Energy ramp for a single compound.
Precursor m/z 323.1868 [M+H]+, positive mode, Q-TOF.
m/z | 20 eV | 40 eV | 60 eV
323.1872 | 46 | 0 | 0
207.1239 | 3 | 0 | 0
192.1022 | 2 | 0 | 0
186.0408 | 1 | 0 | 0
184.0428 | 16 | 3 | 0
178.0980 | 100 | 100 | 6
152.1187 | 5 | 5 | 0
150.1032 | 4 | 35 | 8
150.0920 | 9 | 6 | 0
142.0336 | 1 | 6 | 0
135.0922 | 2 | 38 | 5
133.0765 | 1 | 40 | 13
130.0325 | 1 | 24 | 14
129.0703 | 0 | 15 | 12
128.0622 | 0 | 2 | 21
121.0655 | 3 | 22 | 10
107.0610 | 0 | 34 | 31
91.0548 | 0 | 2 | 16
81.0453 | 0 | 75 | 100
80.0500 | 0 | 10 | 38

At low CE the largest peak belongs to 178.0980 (C9H12N3O+); by high CE, 81.0453 (C4H5N2+) is largest.
1. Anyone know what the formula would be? C19H22N4O
2. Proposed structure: C1c2ccccc2C2C1C2NC(=O)N1CCCC(c2cn[nH]c2)C1
